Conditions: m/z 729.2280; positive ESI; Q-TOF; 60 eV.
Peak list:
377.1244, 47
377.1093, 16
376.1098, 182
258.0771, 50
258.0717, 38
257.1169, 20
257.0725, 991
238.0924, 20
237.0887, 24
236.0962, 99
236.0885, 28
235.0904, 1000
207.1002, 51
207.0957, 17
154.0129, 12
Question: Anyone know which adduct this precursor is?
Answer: [2M+Na]+
Question: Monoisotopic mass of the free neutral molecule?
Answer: 353.1198
Question: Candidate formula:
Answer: C19H19N3O2S
Question: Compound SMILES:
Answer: C=CCN(C(=O)COc1ccc(C#N)cc1)c1nc2c(s1)CCCC2
Question: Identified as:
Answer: 2-(4-cyanophenoxy)-N-(prop-2-en-1-yl)-N-(4,5,6,7-tetrahydro-1,3-benzothiazol-2-yl)acetamide
